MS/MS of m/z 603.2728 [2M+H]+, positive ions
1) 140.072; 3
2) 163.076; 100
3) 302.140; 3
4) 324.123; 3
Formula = C17H19NO4
Fragments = 163.076 C10H11O2+
Groups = amide; benzene ring; furan
Smiles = CC(NC(=O)CCc1ccco1)c1ccc2c(c1)OCCO2
Name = N-[1-(2,3-dihydro-1,4-benzodioxin-6-yl)ethyl]-3-(furan-2-yl)propanamide
Instrument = Bruker timsTOF Pro 2
Collision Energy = 40 eV
